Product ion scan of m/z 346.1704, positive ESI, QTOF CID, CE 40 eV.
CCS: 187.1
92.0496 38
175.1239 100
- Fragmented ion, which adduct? [M+H]+
- Neutral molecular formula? C17H23N5OS
- Main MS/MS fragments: 175.1239 C11H15N2+; 92.0496 C6H6N+
- 2D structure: c1ncccc1CN1CCCCC1C(=O)Nc1nnc(CCC)s1
